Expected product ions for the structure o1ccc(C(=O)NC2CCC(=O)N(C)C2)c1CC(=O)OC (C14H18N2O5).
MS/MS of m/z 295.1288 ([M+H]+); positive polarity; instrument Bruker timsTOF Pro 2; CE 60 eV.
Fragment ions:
- (81.0343, 10.1)
- (83.0495, 4.0)
- (106.0299, 2.7)
- (109.0293, 100.0)
- (111.0449, 11.5)
- (135.0083, 4.8)
- (139.0399, 17.0)
